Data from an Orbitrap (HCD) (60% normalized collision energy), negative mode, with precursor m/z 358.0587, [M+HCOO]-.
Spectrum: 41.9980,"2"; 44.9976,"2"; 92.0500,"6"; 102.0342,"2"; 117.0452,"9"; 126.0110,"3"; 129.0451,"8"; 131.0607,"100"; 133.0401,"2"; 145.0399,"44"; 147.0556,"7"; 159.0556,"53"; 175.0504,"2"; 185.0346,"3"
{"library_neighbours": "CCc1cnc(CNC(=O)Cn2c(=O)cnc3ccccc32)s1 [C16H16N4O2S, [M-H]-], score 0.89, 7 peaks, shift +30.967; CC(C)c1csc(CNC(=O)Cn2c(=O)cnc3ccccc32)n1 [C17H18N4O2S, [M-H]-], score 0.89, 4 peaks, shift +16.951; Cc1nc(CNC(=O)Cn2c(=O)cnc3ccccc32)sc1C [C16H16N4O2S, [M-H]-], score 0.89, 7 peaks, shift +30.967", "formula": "C16H12ClN3O2", "fragments": "159.0556 C9H7N2O-; 145.0399 C8H5N2O-; 131.0607 C8H7N2-"}
